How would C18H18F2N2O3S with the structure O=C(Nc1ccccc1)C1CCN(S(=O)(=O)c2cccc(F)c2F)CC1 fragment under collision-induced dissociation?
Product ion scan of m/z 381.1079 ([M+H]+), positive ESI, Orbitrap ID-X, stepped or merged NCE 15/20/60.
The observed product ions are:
55.054,10 (C4H7+) | 82.065,21 (C5H8N+) | 83.013,17 | 83.073,12 (C5H9N+) | 94.065,12 (C6H8N+) | 141.026,45 | 176.982,45 (C6H3F2O2S+) | 188.001,41 | 260.055,100 (C11H12F2NO2S+) | 288.050,34 (C12H12F2NO3S+) | 303.101,56 | 306.061,11
